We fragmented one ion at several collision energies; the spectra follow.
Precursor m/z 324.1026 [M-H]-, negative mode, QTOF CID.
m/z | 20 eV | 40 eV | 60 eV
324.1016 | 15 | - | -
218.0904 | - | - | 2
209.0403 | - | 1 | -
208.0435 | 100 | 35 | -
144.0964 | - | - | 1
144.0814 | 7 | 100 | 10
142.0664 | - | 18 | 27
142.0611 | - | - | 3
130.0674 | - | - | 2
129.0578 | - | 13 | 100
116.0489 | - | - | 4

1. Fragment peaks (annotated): 208.0435 C10H10NO2S-; 144.0814 C10H10N-; 142.0664 C10H8N-
2. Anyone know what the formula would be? C14H19N3O4S
3. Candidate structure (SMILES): CNC(=O)C(CO)NS(=O)(=O)c1c(C)n(C)c2ccccc12
4. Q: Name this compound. 2-(1,2-dimethyl-1H-indole-3-sulfonamido)-3-hydroxy-N-methylpropanamide
